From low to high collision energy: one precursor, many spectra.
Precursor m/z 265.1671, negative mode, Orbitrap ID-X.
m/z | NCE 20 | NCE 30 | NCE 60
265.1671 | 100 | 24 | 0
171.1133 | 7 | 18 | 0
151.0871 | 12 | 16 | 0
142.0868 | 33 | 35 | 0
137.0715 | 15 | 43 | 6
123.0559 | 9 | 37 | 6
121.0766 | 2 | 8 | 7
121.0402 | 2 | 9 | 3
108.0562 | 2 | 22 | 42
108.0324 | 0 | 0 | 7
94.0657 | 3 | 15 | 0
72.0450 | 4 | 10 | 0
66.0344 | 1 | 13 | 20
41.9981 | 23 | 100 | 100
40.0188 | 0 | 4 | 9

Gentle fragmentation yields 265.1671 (C13H21N4O2-) as the main ion, while stronger fragmentation makes 41.9981 (CNO-) the main ion.
Adduct	[M-H]-
Formula	C13H22N4O2
Smiles	CC(C)CC(O)CNC(=O)Cn1cc(C2CC2)nn1
